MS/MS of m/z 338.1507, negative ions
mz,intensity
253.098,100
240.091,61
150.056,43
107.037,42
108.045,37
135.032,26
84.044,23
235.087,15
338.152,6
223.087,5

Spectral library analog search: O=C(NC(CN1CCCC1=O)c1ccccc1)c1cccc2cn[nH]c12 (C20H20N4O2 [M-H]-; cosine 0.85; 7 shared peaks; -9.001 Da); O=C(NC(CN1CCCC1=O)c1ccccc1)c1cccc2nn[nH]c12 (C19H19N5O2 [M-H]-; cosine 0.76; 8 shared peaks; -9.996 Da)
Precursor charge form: [M-H]-
Which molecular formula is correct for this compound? C19H21N3O3
Going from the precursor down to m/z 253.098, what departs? C4H7NO
Equivalents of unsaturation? 11
Name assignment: 6-methyl-2-oxo-N-[2-(2-oxopyrrolidin-1-yl)-1-phenylethyl]-1,2-dihydropyridine-3-carboxamide
Can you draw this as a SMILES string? C1CCN(CC(NC(=O)c2ccc(C)[nH]c2=O)c2ccccc2)C1=O
Instrument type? Bruker timsTOF Pro 2
Collision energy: 40 eV
Collision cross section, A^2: 196.3
